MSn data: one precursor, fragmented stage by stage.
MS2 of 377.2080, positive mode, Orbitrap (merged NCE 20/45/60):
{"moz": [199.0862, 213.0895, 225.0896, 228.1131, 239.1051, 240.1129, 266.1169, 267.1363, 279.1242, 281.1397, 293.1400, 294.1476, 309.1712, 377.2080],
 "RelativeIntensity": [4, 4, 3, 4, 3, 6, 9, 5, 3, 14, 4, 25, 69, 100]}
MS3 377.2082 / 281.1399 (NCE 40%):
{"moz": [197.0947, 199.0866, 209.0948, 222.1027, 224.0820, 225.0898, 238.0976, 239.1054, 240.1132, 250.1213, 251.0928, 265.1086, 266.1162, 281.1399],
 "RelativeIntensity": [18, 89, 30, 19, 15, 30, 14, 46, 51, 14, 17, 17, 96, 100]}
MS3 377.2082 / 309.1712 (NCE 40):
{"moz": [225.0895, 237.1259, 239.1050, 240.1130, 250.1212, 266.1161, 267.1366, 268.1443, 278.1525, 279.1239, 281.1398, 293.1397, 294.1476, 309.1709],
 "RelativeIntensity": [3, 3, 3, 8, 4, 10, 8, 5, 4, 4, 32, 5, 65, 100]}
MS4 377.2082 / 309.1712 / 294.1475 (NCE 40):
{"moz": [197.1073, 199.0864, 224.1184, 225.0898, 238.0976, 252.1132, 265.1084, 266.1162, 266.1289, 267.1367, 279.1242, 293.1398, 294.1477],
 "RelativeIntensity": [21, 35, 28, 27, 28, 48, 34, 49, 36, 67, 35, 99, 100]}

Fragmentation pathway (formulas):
C21H25N6O+, minus C5H8N2 gives C16H17N4O+
C21H25N6O+, minus C3H4N2 gives C18H21N4O+, minus CH3 gives C17H18N4O+
ADDUCT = [M+H]+
FORMULA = C21H24N6O
SMILES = n1c(C)c(-c2ccccc2OC)c2nc(C)cc(NCCCn3ccnc3)n12
